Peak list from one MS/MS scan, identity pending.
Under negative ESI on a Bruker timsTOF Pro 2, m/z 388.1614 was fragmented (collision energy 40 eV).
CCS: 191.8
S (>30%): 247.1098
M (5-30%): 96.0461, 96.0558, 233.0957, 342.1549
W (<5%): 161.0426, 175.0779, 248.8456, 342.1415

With [M+HCOO]- as the ion type, we get M = 388.1614 - 44.9982 = 343.1632.
Of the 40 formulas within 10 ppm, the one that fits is C17H21N5O3 (-3.6 ppm, RDBE 10).
Consistent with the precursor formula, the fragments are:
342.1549 C17H20N5O3-, loss of formic acid from the adduct (CH2O2)
247.1098 C13H15N2O3-, loss of C5H7N3O2
175.0779 C11H11O2-, loss of C7H11N5O3
96.0558 C4H6N3-, loss of C14H16N2O5
96.0461 C5H6NO-, loss of C13H16N4O4
Best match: Cc1nnc2n1CCN(C(C)C(=O)NCc1ccc3c(c1)OCO3)C2 [C17H21N5O3]
